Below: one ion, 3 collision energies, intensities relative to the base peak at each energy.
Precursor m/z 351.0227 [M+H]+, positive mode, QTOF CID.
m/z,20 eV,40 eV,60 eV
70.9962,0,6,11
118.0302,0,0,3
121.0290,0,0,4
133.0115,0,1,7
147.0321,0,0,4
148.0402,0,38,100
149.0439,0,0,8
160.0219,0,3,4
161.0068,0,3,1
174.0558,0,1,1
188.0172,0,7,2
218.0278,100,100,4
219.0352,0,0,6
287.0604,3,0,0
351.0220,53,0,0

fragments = 218.0278 C11H8NO2S+
formula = C13H10N4O4S2
smiles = O=S(=O)(Cc1csc(-c2ccc3c(c2)OCO3)n1)c1nnc[nH]1
